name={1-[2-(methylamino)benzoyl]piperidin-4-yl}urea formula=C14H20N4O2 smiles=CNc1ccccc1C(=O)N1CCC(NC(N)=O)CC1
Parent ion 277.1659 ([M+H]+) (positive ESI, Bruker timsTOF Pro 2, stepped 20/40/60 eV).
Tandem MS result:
77.039; 14 C6H5+ / 79.055; 6 C6H7+ / 91.055; 10 C7H7+ / 106.066; 13 C7H8N+ / 116.050; 14 C8H6N+ / 134.061; 100 C8H8NO+ / 277.166; 4 C14H21N4O2+
